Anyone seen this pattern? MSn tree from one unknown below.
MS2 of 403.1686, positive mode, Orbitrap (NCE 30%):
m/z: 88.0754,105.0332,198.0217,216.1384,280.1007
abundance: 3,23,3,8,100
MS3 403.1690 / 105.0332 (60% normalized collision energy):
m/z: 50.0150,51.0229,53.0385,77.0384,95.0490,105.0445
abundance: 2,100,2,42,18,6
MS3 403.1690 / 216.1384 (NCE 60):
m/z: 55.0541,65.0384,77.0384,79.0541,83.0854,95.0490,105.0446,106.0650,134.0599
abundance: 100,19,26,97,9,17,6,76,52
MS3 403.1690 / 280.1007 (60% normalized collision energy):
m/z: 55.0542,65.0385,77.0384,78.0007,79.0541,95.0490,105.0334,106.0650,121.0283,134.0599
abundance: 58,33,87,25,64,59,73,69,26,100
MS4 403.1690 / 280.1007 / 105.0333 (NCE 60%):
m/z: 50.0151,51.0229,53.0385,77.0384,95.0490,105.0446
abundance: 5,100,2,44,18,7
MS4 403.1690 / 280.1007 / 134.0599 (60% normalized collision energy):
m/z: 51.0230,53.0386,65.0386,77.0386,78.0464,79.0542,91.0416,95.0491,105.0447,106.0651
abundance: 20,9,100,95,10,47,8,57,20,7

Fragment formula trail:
C21H27N2O4S+, minus C14H22N2O3S gives C7H5O+
C21H27N2O4S+, minus C7H9NO gives C14H18NO3S+, minus C7H13NO2S gives C7H5O+
C21H27N2O4S+, minus C7H9NO gives C14H18NO3S+, minus C6H10O2S gives C8H8NO+
Q: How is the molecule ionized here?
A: [M+H]+
Q: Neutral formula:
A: C21H26N2O4S
Q: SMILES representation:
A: COc1ccccc1NC(=O)c1ccc(S(=O)(=O)N(C)C2CCCCC2)cc1
Q: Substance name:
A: 4-[cyclohexyl(methyl)sulfamoyl]-N-(2-methoxyphenyl)benzamide
